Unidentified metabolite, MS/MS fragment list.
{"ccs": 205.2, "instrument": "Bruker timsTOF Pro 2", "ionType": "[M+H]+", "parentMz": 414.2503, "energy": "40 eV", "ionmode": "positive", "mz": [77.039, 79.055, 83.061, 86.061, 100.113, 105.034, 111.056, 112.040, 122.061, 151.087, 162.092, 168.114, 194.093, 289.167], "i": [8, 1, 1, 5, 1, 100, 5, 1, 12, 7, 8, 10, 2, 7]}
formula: C22H31N5O3
name: N-[2-(5-{3-[(cyclohexylcarbamoyl)amino]propyl}-1,2,4-oxadiazol-3-yl)propan-2-yl]benzamide
smiles: CC(C)(NC(=O)c1ccccc1)c1noc(CCCNC(=O)NC2CCCCC2)n1
